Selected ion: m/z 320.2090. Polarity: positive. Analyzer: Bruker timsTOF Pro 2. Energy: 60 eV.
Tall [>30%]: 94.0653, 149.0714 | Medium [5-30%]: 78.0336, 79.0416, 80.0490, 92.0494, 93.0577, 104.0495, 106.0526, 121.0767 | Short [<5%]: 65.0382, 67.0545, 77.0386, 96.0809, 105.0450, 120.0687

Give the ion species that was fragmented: [M+H]+
What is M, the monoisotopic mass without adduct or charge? 319.2008
Annotated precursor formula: C16H26N5O2+
What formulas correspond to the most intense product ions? 149.0714 C8H9N2O+, 121.0767 C7H9N2+, 106.0526 C6H6N2+, 94.0653 C6H8N+, 93.0577 C6H7N+, 92.0494 C6H6N+, 80.0490 C5H6N+, 79.0416 C5H5N+
Can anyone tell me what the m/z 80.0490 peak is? C5H6N+
What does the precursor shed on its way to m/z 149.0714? C8H17N3O
Write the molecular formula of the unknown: C16H25N5O2
Ring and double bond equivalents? 7
Which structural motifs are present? amide, tertiary amine, aniline nitrogen, pyridine, piperidine
Any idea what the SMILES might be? CNC(=O)CN1CCC(NC(=O)c2ccc(N(C)C)nc2)CC1
Compound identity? 6-(dimethylamino)-N-{1-[(methylcarbamoyl)methyl]piperidin-4-yl}pyridine-3-carboxamide
